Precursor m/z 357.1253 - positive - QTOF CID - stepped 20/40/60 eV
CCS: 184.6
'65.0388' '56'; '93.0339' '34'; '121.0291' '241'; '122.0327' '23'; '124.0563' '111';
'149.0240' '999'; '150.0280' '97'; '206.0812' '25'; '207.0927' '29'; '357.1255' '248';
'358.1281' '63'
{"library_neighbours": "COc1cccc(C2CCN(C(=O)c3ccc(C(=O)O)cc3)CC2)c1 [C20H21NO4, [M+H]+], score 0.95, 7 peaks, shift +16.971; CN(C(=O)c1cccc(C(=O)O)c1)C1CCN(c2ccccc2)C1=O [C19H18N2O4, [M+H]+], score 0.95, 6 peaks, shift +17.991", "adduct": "[M+H]+", "formula": "C19H17FN2O4", "fragments": "124.0563 C7H7FN+, 93.0339 C6H5O+", "smiles": "CN(C(=O)c1ccc(C(=O)O)cc1)C1CCN(c2ccccc2F)C1=O"}
